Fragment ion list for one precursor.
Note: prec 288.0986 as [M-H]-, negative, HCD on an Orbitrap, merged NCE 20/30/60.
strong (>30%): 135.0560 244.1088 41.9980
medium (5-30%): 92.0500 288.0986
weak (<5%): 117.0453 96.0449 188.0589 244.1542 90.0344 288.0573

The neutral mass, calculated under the [M-H]- assumption, is 288.0986 + 1.0073 = 289.1059 Da.
Of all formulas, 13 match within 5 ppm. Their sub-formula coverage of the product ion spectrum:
C12H17F2N3OS -0.6 ppm, 60%
C11H19ClF3NO2 +0.8 ppm, 54%
C14H15N3O4 -1.3 ppm, 100%
C9H16ClN7O2 +1.6 ppm, 100%
C8H16N7O3P +2.3 ppm, 100%
Parsimony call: C14H15N3O4 (-1.3 ppm, RDBE 9) beats C9H16ClN7O2, which covers the fragments equally but needs more heteroatom kinds.
Main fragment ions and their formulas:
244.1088 C13H14N3O2-, loss of carbon dioxide (CO2)
135.0560 C7H7N2O-, loss of C7H7NO3
92.0500 C6H6N-, loss of C8H8N2O4
41.9980 CNO-, loss of C13H14N2O3; cyanate
Suggested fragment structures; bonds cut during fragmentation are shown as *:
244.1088 *c1ccc(C(=O)NCc2c(C)noc2C)nc1C
135.0560 *NC(=O)c1ccc(*)c(C)n1
92.0500 *c1ccc(*)c(C)n1
Conclusion: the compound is C(NC(=O)c1ccc(C(=O)O)c(C)n1)c1c(C)noc1C, formula C14H15N3O4.
